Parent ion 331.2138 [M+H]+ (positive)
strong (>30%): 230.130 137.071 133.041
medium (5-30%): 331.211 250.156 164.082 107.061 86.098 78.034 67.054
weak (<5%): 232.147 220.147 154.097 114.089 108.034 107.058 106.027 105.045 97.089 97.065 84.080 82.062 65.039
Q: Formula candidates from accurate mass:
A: C18H26N4O2 (+2.9 ppm), C12H28F2N4O4 (-4.1 ppm), C13H27ClN8 (+5.5 ppm), C11H23FN10O (+7.5 ppm); 19 CHNOPSFCl formulas within 10 ppm
Q: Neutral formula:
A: C18H26N4O2
Q: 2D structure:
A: COC1CCN(C2CCCC2N(C)C(=O)c2ccc(C#N)n2C)C1
Q: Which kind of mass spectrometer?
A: Bruker timsTOF Pro 2
Q: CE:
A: stepped 20/40/60 eV
Q: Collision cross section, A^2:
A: 182.2
